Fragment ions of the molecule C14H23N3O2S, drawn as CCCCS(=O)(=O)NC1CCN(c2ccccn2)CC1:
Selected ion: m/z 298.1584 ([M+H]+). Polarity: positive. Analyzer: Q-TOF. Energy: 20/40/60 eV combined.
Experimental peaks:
mass=78.034 abundance=23.0 annotation=C5H4N+ | mass=107.061 abundance=100.0 annotation=C6H7N2+ | mass=119.061 abundance=5.1 annotation=C7H7N2+ | mass=133.077 abundance=24.5 annotation=C8H9N2+ | mass=145.077 abundance=4.2 annotation=C9H9N2+ | mass=159.093 abundance=4.3 annotation=C10H11N2+ | mass=161.108 abundance=44.7 annotation=C10H13N2+ | mass=298.159 abundance=93.5 annotation=C14H24N3O2S+
